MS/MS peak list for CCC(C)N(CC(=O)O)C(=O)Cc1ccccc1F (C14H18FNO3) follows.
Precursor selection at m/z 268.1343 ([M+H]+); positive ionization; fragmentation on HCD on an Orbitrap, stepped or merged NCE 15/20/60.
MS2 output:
large | 132.1015 [C6H14NO2+] / 109.0445 [C7H6F+] / 76.0390 [C2H6NO2+]
medium | 86.0961 [C5H12N+] / 268.1345 [C14H19FNO3+] / 57.0697 [C4H9+] / 212.0715 [C10H11FNO3+]
